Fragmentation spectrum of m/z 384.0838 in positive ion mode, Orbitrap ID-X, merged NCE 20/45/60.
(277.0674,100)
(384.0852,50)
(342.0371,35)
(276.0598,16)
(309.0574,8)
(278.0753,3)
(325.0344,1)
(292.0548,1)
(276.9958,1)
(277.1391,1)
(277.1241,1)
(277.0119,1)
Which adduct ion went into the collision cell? [M+H]+. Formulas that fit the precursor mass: C19H17N3O2S2 (+0.8 ppm), C18H19ClFNO3S (+1.8 ppm), C11H18F4NO7P (+2.1 ppm), C14H18ClF3N3O2P (-3.1 ppm), C24H14FNOS (-3.9 ppm); 83 CHNOPSFCl formulas within 5 ppm. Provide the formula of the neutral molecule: C19H17N3O2S2. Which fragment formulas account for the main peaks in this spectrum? 342.0371 C16H12N3O2S2+; 276.0598 C16H10N3S+. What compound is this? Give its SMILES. CC(C)S(=O)(=O)c1ccc2nccc(Nc3ccc4scnc4c3)c2c1.
